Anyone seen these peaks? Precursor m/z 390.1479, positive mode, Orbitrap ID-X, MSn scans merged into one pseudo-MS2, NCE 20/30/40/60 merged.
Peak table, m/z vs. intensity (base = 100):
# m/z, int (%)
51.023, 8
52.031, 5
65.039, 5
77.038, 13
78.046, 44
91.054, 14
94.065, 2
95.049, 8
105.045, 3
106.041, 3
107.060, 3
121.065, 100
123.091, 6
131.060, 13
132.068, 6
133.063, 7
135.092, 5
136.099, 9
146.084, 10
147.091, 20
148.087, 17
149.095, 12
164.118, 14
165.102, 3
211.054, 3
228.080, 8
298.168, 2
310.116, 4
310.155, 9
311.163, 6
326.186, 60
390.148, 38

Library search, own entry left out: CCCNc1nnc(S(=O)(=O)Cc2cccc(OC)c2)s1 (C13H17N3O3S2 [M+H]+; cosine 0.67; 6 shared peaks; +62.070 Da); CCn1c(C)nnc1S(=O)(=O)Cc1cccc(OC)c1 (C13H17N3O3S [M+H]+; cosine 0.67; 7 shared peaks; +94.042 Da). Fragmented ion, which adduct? [M+H]+. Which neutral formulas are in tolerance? C17H25FNO6P (+0.7 ppm), C19H23N3O4S (-0.8 ppm), C11H23Cl2F2N9 (-3.9 ppm); 60 CHNOPSFCl formulas within 5 ppm. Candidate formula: C19H23N3O4S. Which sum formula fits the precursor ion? C19H24N3O4S+. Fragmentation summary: 326.186 C19H24N3O2+, 164.118 C9H14N3+, 147.091 C9H11N2+, 121.065 C8H9O+, 78.046 C6H6+. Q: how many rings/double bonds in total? 10. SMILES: C(=O)(CCc1ccc(OC)cc1)Nc1cc2c(cc1C)N(C)S(=O)(=O)N2C.
